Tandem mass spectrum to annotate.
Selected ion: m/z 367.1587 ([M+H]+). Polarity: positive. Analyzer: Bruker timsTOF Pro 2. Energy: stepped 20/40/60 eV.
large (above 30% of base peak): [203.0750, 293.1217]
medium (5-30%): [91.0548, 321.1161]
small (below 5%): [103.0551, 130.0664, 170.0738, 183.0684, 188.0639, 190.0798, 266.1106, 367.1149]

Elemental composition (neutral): C17H20F2N4O3
Enter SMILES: CCOC(C(=O)N1CCn2c(nn(CC(F)F)c2=O)C1)c1ccccc1
